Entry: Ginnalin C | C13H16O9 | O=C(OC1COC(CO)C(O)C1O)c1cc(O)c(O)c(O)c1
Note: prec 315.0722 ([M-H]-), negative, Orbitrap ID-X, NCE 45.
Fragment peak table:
[315.071|0.19 169.014|1.00 168.007|0.20 163.061|0.07 151.004|0.24 141.020|0.06 140.012|0.08 139.004|0.07 125.025|0.68 124.017|0.86 123.009|0.30 113.025|0.05 107.014|0.07 101.025|0.17 71.014|0.07 59.014|0.06]
